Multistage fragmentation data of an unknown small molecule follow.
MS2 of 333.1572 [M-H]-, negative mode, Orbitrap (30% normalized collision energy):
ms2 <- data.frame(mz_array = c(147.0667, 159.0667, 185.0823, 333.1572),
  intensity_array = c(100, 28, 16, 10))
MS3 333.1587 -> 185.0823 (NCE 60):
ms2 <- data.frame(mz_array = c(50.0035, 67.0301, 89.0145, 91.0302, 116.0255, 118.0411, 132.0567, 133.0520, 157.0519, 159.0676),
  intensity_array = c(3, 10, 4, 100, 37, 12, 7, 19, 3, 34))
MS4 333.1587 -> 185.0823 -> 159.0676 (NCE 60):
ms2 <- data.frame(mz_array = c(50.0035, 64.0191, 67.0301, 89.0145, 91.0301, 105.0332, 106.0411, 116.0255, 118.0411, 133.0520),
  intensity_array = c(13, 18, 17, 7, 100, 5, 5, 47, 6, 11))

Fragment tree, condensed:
C17H17N8- -(C7H8N4)-> C10H9N4- -(C2H2)-> C8H7N4-
Q: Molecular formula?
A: C17H18N8
Q: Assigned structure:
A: n1cnc(N2CCN(c3cc(C)nc4ccnn34)CC2)c2[nH]ccc12
